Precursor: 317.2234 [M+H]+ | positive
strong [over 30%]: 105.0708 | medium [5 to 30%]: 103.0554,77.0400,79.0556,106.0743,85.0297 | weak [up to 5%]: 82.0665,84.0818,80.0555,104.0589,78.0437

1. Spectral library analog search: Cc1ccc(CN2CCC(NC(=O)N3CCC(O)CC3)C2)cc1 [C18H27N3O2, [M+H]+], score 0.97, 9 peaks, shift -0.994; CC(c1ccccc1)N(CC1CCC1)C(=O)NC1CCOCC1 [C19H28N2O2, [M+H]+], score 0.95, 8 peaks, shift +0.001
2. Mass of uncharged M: 316.2151
3. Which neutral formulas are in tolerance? C12H28N8S (+1.1 ppm), C19H28N2O2 (+3.3 ppm), C9H26F2N8O2 (+4.6 ppm), C24H28 (-9.4 ppm); 13 CHNOPSFCl formulas within 10 ppm
4. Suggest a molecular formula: C19H28N2O2
5. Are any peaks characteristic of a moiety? 84.0818 = tetrahydropyridinium (piperidine type), 77.0400 = phenyl
6. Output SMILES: CCOC1CC1C(=O)NC1CCN(C(C)c2ccccc2)CC1
7. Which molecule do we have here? 2-ethoxy-N-[1-(1-phenylethyl)piperidin-4-yl]cyclopropane-1-carboxamide
8. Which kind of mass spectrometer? Bruker timsTOF Pro 2
9. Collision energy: 60 eV
10. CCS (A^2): 181.2
